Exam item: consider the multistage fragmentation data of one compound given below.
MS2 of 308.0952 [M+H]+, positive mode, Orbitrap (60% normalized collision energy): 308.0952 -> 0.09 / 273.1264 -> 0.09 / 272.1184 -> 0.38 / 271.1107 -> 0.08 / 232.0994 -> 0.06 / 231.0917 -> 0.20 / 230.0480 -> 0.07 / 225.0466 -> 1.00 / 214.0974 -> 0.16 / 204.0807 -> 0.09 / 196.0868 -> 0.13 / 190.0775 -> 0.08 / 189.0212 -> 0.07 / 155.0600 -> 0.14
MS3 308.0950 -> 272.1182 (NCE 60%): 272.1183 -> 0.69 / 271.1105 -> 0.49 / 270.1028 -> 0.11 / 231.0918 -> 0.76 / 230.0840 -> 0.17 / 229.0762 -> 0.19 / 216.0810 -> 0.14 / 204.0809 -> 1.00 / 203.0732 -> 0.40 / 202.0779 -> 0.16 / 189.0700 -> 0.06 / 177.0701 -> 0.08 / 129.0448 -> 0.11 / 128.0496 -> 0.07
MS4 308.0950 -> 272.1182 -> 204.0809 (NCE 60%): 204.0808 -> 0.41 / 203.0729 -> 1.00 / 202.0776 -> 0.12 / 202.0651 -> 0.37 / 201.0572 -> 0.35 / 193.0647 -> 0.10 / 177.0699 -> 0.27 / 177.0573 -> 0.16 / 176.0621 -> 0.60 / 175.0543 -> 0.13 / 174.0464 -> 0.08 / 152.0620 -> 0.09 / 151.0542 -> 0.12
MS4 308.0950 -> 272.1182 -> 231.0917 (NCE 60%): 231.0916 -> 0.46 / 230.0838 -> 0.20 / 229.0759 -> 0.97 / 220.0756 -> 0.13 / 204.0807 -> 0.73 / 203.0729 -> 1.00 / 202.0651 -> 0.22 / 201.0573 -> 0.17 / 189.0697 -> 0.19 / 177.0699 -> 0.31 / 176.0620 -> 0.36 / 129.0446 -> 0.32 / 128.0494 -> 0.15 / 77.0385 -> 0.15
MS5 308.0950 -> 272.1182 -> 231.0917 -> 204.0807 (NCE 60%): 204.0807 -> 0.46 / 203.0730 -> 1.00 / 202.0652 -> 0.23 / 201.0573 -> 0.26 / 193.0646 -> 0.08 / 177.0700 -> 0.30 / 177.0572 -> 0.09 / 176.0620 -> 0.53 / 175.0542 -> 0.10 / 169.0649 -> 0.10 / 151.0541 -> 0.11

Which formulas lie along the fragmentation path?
C18H15ClN3+ -(ClH)-> C18H14N3+ -(C2H3N)-> C16H11N2+ -(CHN)-> C15H10N+
Q: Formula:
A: C18H14ClN3
Q: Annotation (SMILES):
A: Cc1nnc2n1-c1ccccc1C(c1ccc(Cl)cc1)=CC2
